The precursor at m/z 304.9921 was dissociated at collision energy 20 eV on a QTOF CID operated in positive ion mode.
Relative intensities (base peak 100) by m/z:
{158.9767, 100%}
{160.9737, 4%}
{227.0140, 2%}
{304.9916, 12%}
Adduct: [M+H]+
Molecular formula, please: C11H10Cl2N2O2S
What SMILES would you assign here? CS(=O)(=O)c1nccn1Cc1cccc(Cl)c1Cl
